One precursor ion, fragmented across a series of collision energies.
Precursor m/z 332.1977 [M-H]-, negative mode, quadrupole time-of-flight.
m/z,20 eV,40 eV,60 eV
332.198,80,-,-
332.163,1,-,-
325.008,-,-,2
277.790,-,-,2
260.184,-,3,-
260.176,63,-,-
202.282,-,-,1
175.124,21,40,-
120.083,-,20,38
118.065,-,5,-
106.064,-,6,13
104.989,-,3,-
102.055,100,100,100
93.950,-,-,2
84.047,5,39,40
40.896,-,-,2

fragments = 260.176 C15H22N3O-, 175.124 C11H15N2-, 120.083 C8H10N-, 102.055 C4H8NO2-, 84.047 C4H6NO-
formula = C18H27N3O3
smiles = Cc1cccc(N2CCN(CCC(=O)N(C)CCC(=O)O)CC2)c1
